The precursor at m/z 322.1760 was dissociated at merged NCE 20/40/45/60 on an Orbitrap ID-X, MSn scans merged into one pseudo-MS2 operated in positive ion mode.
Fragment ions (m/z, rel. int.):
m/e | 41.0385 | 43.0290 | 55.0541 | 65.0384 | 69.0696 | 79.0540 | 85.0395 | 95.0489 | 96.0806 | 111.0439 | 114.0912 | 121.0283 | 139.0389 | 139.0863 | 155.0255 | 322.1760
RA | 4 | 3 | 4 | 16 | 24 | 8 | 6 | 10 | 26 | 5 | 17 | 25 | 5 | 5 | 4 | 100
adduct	[M+H]+
neutral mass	321.1689
candidate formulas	C16H23N3O4 (-0.4 ppm), C9H23N9O2S (-2.5 ppm), C10H24N7O3P (+2.8 ppm); 12 CHNOPSFCl formulas within 5 ppm
formula	C16H23N3O4
smiles	CCOC(=O)c1ccc(OC(=O)CCCCCN=C(N)N)cc1
name	gabexate
